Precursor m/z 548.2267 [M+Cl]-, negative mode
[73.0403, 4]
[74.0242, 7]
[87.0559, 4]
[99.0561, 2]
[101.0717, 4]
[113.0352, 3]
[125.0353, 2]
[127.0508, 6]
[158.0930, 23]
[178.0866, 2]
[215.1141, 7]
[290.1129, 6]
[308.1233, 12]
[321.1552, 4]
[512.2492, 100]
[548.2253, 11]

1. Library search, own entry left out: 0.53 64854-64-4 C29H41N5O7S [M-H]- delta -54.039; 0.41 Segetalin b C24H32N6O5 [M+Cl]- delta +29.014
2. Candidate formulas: C20H44N5O4PS2 (+0.1 ppm), C19H37F6N5O2S (+0.2 ppm), C31H41Cl2NO (+1.5 ppm), C26H35N5O6 (-2.8 ppm), C18H35F3N9O3P (+4.0 ppm); 96 CHNOPSFCl formulas within 5 ppm
3. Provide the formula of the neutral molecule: C26H35N5O6
4. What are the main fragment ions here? 512.2492 C26H34N5O6-; 321.1552 C15H21N4O4-; 215.1141 C8H15N4O3-; 158.0930 C6H12N3O2-; 127.0508 C5H7N2O2-; 101.0717 C4H9N2O-; 87.0559 C3H7N2O-; 73.0403 C2H5N2O-
5. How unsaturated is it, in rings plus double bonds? 12
6. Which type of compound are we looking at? Amino acids, peptides, and analogues
7. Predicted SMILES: CC(NC(=O)C(N)Cc1ccc(O)cc1)C(=O)NCC(=O)N(C)C(Cc1ccccc1)C(=O)NCCO
8. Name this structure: DAMGO
9. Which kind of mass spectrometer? Orbitrap ID-X
10. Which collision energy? stepped or merged NCE 15/20/60
